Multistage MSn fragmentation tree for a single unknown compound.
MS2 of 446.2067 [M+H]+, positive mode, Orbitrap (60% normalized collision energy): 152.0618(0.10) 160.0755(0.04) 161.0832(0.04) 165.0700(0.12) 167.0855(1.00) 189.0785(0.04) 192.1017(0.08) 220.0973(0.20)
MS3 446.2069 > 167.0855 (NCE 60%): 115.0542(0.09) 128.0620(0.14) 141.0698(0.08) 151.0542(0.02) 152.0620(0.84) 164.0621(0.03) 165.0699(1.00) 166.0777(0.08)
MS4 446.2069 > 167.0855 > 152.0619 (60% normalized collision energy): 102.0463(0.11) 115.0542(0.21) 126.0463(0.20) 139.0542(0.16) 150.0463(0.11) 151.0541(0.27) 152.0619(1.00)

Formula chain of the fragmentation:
C26H28N3O4+ -(C13H17N3O4)-> C13H11+ -(CH3)-> C12H8+
Formula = C26H27N3O4
Smiles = COc1ccc(N2CC(NC(=O)NC(c3ccccc3)c3ccccc3)CC2=O)cc1OC
